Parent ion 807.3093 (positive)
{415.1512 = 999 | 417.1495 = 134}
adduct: [2M+Na]+
formula: C19H25ClN4O3
precursor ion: C38H50Cl2N8NaO6+
instrument: Bruker timsTOF Pro 2
collision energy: 20 eV
ccs: 261.8
